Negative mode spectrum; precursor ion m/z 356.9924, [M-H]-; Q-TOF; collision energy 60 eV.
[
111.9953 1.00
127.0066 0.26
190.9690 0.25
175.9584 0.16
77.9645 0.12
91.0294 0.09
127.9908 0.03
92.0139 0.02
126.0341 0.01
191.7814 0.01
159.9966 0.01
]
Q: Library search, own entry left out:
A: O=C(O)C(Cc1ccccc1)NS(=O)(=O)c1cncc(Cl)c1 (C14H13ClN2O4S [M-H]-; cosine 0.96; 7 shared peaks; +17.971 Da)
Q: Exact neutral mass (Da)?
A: 358.0002
Q: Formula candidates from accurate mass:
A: C15H13ClFO3PS (+0.3 ppm), C8H9Cl2FN6O5 (+0.4 ppm), C14H7Cl2F3N4 (-0.9 ppm), C11H10ClF3N2O4S (-1.4 ppm); 165 CHNOPSFCl formulas within 10 ppm
Q: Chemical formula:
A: C11H10ClF3N2O4S
Q: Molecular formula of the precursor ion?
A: C11H9ClF3N2O4S-
Q: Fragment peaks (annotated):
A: 190.9690 C5H4ClN2O2S-; 111.9953 C5H3ClN-; 77.9645 NO2S-
Q: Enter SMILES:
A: O=C(O)C1CN(S(=O)(=O)c2cncc(Cl)c2)CC1C(F)(F)F
Q: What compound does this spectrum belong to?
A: (3S,4S)-1-[(5-chloropyridin-3-yl)sulfonyl]-4-(trifluoromethyl)pyrrolidine-3-carboxylic acid
